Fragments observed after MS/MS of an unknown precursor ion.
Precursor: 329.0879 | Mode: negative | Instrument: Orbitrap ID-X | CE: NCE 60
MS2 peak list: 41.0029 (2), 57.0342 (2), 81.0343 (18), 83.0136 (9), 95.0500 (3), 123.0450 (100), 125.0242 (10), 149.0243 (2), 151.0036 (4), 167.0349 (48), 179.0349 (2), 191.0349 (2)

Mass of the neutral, [M-H]- basis: 329.0879 + 1.0073 = 330.0952 Da
34 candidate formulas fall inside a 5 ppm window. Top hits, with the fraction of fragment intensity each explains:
C14H18O9 +0.3 ppm, 100%
C15H22O4S2 -2.3 ppm, 100%
C15H14N4O5 -3.8 ppm, 100%
C15H19FO5S +4.4 ppm, 100%
Fragment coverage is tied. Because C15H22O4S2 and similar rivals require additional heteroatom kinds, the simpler C14H18O9 is chosen (+0.3 ppm; RDBE 6).
Taking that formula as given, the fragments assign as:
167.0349 C8H7O4-, loss of an anhydrohexose (C6H10O5)
151.0036 C7H3O4-, loss of C7H14O5
125.0242 C6H5O3-, loss of C8H12O6
123.0450 C7H7O2-, loss of C7H10O7
95.0500 C6H7O-, loss of C8H10O8
83.0136 C4H3O2-, loss of C10H14O7
81.0343 C5H5O-, loss of C9H12O8
Pieces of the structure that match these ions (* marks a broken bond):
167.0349 *Oc1cc(O)c(C(C)=O)c(O)c1
151.0036 *Oc1cc(O)c(C(*)=O)c(O)c1
125.0242 *Oc1cc(O)c(*)c(O)c1
NP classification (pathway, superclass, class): Polyketides > Phloroglucinols
Documented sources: Rhododendron ferrugineum, Bursera simaruba
Structure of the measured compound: Phloracetophenone 4'-O-glucoside, C14H18O9, CC(=O)c1c(O)cc(OC2OC(CO)C(O)C(O)C2O)cc1O.
